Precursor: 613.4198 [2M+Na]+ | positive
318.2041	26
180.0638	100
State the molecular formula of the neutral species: C17H29NO3
Structural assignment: CC(=O)N1CCCC1C(=O)OC1CCC(C(C)(C)C)CC1
Which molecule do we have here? 4-tert-butylcyclohexyl 1-acetylpyrrolidine-2-carboxylate
MS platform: Bruker timsTOF Pro 2
Energy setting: 60 eV
CCS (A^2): 260.4
